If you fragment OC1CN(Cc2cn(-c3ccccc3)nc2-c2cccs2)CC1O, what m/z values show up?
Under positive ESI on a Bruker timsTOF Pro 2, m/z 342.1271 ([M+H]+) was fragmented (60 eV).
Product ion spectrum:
**Abundant (> 30 %)** 237.0482 [C14H9N2S+] / 206.0830 / 205.0762 / 136.0218 / 130.0654 / 110.0067 / 109.0108 / 104.0497 / 77.0387 [C6H5+]
**Less abundant (5–30 %)** 238.0550 [C14H10N2S+] / 195.0915 / 134.0060 [C7H4NS+]
CCS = 182.9
